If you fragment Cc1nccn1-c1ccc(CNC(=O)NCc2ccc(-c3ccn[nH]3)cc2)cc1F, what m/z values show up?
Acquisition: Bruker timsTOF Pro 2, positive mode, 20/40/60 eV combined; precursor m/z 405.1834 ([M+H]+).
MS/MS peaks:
148.0561 <185>
157.0762 <37> C10H9N2+
190.0905 <141> C11H11FN2+
206.1088 <105> C11H13FN3+
232.0885 <1000> C12H11FN3O+
405.1837 <729> C22H22FN6O+
